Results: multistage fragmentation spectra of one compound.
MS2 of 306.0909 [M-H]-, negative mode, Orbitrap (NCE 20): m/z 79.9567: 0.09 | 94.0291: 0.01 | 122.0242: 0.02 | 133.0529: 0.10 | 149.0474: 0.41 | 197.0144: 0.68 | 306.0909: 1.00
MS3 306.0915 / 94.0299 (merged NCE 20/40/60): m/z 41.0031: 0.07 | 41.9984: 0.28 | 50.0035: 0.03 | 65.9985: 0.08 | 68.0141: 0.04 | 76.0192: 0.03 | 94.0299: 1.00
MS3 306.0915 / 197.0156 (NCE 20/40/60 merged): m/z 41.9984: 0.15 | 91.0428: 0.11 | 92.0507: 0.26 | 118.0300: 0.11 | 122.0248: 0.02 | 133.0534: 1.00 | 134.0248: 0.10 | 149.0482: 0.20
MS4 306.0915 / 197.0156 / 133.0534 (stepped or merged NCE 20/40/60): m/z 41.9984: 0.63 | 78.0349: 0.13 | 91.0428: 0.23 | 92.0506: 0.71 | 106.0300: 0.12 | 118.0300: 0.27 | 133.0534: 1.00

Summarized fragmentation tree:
C14H16N3O3S-, minus C6H9N2 gives C8H7NO3S-, minus O2S gives C8H7NO-
Formula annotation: C14H17N3O3S
Canonical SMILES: CCc1nc(C)cn1S(=O)(=O)c1ccc(NC(C)=O)cc1
